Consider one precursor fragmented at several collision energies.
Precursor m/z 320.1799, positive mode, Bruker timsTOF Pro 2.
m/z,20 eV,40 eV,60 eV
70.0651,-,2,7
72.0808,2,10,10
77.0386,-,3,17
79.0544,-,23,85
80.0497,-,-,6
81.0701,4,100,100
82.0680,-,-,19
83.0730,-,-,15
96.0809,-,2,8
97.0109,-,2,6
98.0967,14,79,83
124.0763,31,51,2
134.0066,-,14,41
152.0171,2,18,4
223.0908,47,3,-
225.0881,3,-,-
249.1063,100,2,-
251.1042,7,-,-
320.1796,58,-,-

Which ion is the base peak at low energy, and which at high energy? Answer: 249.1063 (C13H17N2OS+) and 81.0701 (C6H9+), respectively.
{"adduct": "[M+H]+", "fragments": "249.1063 C13H17N2OS+, 223.0908 C11H15N2OS+, 152.0171 C7H6NOS+, 134.0066 C7H4NS+, 124.0763 C7H10NO+, 98.0967 C6H12N+, 83.0730 C5H9N+, 81.0701 C6H9+", "formula": "C17H25N3OS", "smiles": "O=C(NCC(c1ccsc1)N1CCCC1)N1CCCC12CC2"}
